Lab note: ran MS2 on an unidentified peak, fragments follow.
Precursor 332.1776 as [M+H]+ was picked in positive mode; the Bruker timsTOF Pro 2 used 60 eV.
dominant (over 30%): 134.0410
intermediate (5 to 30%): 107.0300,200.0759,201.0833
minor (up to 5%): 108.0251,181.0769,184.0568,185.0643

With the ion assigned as [M+H]+, the free molecule has mass 332.1776 - 1.0073 = 331.1703.
formula_candidates=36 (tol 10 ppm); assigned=C18H22FN3O2; error=+2.2 ppm; rdbe=9
Peak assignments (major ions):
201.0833 C12H10FN2+, loss of C6H13NO2
200.0759 C12H9FN2+, loss of C6H14NO2
185.0643 C12H8FN+, loss of C6H15N2O2
184.0568 C12H7FN+, loss of C6H16N2O2
134.0410 C8H5FN+, loss of C10H18N2O2
107.0300 C7H4F+, loss of C11H19N3O2
Pretty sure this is 5-fluoro-2-{[(2S,4S)-4-methoxy-2-(pyrrolidine-1-carbonyl)pyrrolidin-1-yl]methyl}benzonitrile, C18H22FN3O2, SMILES COC1CC(C(=O)N2CCCC2)N(Cc2ccc(F)cc2C#N)C1.
